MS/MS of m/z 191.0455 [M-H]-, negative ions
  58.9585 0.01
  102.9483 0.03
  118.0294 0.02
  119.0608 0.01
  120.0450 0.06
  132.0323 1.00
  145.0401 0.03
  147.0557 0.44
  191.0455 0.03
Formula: C9H8N2O3
Precursor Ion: C9H7N2O3-
Fragments: 147.0557 C8H7N2O-, 145.0401 C8H5N2O-, 132.0323 C7H4N2O-
Neutral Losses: CO2 (carbon dioxide) to 147.0557, CH2O2 (formic acid (or H2O + CO)) to 145.0401
Groups: carboxylic acid; phenol; benzene ring; pyrazole
Smiles: Cn1ncc2cc(C(=O)O)cc(O)c21
Instrument: Orbitrap ID-X
Collision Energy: NCE 30
